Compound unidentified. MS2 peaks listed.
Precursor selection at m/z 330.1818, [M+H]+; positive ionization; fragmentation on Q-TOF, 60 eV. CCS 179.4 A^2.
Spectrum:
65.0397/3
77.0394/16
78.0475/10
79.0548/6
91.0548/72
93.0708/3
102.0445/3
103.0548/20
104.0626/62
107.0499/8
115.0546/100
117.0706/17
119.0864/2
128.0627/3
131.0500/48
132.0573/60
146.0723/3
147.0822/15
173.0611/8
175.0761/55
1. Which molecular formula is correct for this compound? C18H23N3O3
2. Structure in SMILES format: COc1ccc(C(=O)N2CCC3C(C2)NC(=O)N3C)cc1C1CC1
